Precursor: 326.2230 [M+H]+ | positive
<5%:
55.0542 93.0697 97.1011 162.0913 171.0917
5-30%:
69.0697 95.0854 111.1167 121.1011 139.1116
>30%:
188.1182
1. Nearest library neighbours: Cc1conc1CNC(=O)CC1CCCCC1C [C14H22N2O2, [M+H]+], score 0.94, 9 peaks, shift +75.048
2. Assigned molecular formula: C20H27N3O
3. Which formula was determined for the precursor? C20H28N3O+
4. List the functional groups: amide; nitrile; pyridine; piperidine
5. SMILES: CC1CCCCC1CC(=O)N1CCC(C#N)(c2ccccn2)CC1
6. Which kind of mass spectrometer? Orbitrap ID-X
7. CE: 30% (normalized)
